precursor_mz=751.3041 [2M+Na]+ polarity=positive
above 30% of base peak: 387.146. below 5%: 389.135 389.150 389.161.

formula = C17H24N4O3S
fragments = 387.146 C17H24N4NaO3S+
instrument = Bruker timsTOF Pro 2
collision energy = 20 eV
ccs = 261.0
